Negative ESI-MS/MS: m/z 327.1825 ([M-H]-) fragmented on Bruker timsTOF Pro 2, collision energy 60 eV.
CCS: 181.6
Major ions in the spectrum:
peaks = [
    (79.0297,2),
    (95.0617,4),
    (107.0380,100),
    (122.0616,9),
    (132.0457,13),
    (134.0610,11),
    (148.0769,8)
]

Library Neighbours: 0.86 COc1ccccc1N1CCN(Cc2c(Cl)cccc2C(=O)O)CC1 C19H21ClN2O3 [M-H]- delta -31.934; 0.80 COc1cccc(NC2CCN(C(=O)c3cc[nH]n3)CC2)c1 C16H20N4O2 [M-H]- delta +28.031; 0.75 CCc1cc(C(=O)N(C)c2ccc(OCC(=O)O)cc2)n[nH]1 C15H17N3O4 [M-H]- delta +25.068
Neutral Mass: 328.1899
Formula: C18H24N4O2
Fragments: 134.0610 C8H8NO-; 132.0457 C8H6NO-; 122.0616 C7H8NO-
Smiles: COc1cccc(NC2CCN(C(=O)c3n[nH]c(C)c3C)CC2)c1
